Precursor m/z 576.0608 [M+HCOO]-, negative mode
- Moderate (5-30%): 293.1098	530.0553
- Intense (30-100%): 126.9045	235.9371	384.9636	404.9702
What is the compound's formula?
C21H21F3IN3O2
Which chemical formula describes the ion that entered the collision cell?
C22H22F3IN3O4-
Are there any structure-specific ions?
126.9045 = iodide
Into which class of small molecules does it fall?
Benzene and substituted derivatives / Benzoic acids and derivatives
Predicted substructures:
amide, alcohol, secondary amine, aniline nitrogen, benzene ring, piperidine, aryl fluoride
Structural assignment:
O=C(c1ccc(F)c(F)c1Nc1ccc(I)cc1F)N1CC(O)(C2CCCCN2)C1
Best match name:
Cobimetinib
Instrument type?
Orbitrap ID-X
CE:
30% (normalized)
